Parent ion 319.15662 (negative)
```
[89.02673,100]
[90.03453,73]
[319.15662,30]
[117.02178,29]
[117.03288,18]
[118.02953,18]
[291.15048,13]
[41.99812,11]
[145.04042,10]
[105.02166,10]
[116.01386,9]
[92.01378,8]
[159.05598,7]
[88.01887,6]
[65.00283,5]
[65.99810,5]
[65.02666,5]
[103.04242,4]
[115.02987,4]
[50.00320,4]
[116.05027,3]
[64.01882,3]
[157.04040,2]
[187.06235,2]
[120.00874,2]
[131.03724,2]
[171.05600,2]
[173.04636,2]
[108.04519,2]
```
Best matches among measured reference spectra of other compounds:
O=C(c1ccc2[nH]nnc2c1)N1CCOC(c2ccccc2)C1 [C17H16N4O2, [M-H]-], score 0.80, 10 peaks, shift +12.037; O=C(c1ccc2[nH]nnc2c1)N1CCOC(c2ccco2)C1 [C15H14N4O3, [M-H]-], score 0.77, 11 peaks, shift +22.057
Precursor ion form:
[M-H]-
Formulas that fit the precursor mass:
C19H20N4O (+0.6 ppm), C13H25ClF4N2 (-1.1 ppm), C11H24N6O3S (+2.6 ppm); 14 CHNOPSFCl formulas within 5 ppm
Which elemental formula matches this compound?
C19H20N4O
For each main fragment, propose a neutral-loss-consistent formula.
117.03288 C6H3N3-, 90.03453 C6H4N-, 65.02666 C4H3N-, 65.00283 C4HO-, 41.99812 CNO-
Diagnostic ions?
41.99812 = cyanate
Groups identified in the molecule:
amide, benzene ring, piperidine
Structural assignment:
c1c(C(=O)N2CCC(c3ccccc3C)CC2)ccc2n[nH]nc12
Which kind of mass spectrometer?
Orbitrap ID-X
Which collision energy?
NCE 60%
